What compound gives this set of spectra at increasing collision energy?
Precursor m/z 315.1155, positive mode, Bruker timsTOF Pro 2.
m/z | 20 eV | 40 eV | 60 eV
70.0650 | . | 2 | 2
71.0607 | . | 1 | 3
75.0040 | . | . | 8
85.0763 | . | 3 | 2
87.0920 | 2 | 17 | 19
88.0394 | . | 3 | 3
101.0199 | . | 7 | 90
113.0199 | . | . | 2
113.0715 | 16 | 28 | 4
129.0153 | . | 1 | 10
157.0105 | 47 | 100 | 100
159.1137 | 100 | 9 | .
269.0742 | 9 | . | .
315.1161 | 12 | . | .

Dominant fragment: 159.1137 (C7H15N2O2+) at low energy, 157.0105 (C7H3F2O2+) at high energy.
ADDUCT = [M+H]+
FRAGMENTS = 159.1137 C7H15N2O2+, 157.0105 C7H3F2O2+, 113.0715 C5H9N2O+, 101.0199 C5H3F2+, 87.0920 C4H11N2+
FORMULA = C14H16F2N2O4
SMILES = CCOC(=O)N1CCN(C(=O)c2c(O)cc(F)cc2F)CC1
NAME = ethyl 4-(2,4-difluoro-6-hydroxybenzoyl)piperazine-1-carboxylate
